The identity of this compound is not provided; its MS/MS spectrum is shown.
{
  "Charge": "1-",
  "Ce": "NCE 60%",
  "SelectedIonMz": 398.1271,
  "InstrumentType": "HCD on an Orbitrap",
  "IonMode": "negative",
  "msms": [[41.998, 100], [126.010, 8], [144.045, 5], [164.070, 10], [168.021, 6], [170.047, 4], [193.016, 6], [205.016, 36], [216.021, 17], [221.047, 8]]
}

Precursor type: [M-H]-. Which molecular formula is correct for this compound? C21H22ClN3O3. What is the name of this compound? 8'-CHLORO-1-(4-ETHOXYBENZOYL)-3',4'-DIHYDRO-1'H-SPIRO[PIPERIDINE-4,2'-QUINAZOLIN]-4'-ONE. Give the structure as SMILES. CCOc1ccc(C(=O)N2CCC3(CC2)NC(=O)c2cccc(Cl)c2N3)cc1.
